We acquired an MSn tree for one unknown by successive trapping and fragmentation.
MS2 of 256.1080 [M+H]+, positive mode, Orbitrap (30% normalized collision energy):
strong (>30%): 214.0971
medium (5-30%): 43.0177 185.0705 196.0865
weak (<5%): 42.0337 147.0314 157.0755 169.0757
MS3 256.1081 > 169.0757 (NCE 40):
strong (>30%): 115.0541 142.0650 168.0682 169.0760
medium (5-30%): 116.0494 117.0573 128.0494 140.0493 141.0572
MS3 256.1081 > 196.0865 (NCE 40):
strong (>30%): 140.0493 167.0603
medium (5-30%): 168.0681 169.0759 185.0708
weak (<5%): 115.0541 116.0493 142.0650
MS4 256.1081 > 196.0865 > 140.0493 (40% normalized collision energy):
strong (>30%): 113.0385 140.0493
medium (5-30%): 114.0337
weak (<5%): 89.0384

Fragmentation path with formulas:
C14H14N3O2+ -(C3H5NO2)-> C11H9N2+
C14H14N3O2+ -(C2H4O2)-> C12H10N3+ -(C2H4N2)-> C10H6N+
Formula	C14H13N3O2
Smiles	CC(=O)N1CC(C#N)C2(C1)C(=O)Nc1ccccc12
